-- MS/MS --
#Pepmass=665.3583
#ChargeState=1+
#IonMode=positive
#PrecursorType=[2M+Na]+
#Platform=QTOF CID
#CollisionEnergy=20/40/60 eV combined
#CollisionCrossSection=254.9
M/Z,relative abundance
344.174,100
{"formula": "C20H23N3O", "fragments": "344.174 C20H23N3NaO+"}
